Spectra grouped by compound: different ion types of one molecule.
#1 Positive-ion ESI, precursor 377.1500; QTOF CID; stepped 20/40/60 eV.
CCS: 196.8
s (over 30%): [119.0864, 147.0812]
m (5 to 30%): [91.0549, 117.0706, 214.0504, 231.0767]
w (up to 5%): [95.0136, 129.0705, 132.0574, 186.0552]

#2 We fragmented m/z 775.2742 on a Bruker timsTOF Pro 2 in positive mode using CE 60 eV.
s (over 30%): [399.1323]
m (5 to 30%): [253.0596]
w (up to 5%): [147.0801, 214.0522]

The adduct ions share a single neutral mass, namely 376.1427 from 377.1500 as [M+H]+; 376.1425 from 775.2742 as [2M+Na]+.
Which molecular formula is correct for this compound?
C22H20N2O4
Main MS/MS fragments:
from the [2M+Na]+ precursor, 399.1323 C22H20N2NaO4+, 253.0596 C12H10N2NaO3+, 147.0801 C10H11O+
What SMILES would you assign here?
Cc1cccc2c1OCCC2NC(=O)c1cccc(NC(=O)c2ccco2)c1
